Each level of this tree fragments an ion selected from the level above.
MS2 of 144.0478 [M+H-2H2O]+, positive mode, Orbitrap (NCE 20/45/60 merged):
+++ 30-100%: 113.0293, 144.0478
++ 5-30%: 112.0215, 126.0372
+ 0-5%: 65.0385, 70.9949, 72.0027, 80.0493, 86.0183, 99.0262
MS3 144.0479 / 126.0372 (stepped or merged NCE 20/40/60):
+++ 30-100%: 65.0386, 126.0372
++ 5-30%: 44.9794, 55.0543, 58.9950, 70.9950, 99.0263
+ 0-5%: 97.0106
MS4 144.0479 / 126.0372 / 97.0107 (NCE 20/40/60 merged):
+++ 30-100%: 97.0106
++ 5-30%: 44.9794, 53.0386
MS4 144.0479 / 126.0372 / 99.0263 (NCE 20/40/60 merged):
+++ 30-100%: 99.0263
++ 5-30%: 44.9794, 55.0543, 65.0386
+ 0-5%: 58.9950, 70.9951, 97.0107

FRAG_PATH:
C6H10NOS+, minus H2O gives C6H8NS+, minus CH3N gives C5H5S+
C6H10NOS+, minus H2O gives C6H8NS+, minus CHN gives C5H7S+
formula	C6H13NO3S
smiles	NC(CSCCCO)C(=O)O
name	Fudosteine
